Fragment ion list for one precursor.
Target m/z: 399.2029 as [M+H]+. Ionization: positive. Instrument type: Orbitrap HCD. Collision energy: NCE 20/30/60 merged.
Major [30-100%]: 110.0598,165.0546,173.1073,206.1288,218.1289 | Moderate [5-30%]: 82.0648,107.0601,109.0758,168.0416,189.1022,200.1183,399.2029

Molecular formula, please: C21H26N4O4. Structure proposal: COc1cccc(OC)c1C(=O)NCc1cccnc1N1CCC(C(N)=O)CC1.
